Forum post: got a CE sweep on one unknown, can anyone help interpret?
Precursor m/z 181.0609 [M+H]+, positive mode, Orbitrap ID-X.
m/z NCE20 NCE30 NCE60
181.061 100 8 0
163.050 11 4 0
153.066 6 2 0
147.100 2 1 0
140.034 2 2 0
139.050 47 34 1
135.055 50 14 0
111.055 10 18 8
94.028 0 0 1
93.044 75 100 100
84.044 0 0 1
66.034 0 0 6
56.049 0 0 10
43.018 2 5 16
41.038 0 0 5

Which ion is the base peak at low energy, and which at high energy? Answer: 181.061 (C8H9N2O3+) and 93.044 (C5H5N2+), respectively.
- Fragment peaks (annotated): 163.050 C8H7N2O2+; 139.050 C6H7N2O2+; 135.055 C7H7N2O+; 111.055 C5H7N2O+; 93.044 C5H5N2+; 43.018 C2H3O+
- Which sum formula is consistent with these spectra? C8H8N2O3
- Molecular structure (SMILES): CC(=O)Nc1cccc(C(=O)O)n1
- Exam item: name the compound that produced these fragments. 6-Acetamidopicolinic acid
